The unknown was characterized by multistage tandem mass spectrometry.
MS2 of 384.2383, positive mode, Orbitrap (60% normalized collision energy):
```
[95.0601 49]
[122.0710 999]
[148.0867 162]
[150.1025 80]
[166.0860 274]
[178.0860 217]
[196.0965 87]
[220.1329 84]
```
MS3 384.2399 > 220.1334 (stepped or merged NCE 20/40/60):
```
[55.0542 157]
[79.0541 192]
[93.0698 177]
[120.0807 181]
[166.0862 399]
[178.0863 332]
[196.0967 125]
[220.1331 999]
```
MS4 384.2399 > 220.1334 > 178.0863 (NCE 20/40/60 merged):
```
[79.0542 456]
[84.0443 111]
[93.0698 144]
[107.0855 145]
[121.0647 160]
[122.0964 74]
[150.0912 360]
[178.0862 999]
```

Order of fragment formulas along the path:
C21H30N5O2+ -(C8H12N4)-> C13H18NO2+ -(C3H6)-> C10H12NO2+
1. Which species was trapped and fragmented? [M+H]+
2. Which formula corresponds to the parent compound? C21H29N5O2
3. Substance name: Tandospirone
4. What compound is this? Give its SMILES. O=C1C2C3CCC(C3)C2C(=O)N1CCCCN1CCN(c2ncccn2)CC1
